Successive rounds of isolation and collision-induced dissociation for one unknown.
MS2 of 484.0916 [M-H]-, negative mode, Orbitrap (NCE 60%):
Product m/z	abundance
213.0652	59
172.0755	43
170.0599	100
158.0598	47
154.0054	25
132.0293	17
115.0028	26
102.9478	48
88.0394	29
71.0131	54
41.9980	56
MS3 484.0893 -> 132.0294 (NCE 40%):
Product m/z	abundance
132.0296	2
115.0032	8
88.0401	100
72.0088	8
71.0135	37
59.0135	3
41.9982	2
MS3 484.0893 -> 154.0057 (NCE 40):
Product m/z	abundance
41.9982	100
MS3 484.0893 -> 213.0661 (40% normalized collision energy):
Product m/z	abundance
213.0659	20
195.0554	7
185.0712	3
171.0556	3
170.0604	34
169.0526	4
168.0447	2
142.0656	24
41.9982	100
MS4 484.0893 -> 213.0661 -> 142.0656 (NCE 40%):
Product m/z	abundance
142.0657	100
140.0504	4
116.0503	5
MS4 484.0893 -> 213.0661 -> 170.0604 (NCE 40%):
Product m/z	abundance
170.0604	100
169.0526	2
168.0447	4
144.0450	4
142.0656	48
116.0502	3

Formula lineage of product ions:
C23H19ClN3O7- -(C19H13ClN2O3)-> C4H6NO4-
C23H19ClN3O7- -(C16H14N2O6)-> C7H5ClNO-
C23H19ClN3O7- -(C11H10ClNO5)-> C12H9N2O2- -(C2HNO2)-> C10H8N-
C23H19ClN3O7- -(C11H10ClNO5)-> C12H9N2O2- -(CHNO)-> C11H8NO-
Molecular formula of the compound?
C23H20ClN3O7
Write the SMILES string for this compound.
O=C(O)CC(NC(=O)C(Cc1cc(=O)[nH]c2ccccc12)NC(=O)c1ccc(Cl)cc1)C(=O)O
